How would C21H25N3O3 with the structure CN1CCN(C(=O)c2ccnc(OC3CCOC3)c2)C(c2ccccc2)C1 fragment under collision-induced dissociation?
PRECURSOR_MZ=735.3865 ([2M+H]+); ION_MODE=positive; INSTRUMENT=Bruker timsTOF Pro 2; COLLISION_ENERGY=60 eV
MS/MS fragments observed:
peak 74.0612 / 2
peak 85.0753 / 2 [C4H9N2+]
peak 134.0964 / 56 [C9H12N+]
peak 165.0658 / 70 [C8H9N2O2+]
peak 205.0993 / 3
peak 235.1071 / 100 [C12H15N2O3+]
peak 298.1552 / 40 [C17H20N3O2+]
peak 368.1980 / 36 [C21H26N3O3+]
Ion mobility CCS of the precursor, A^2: 256.7
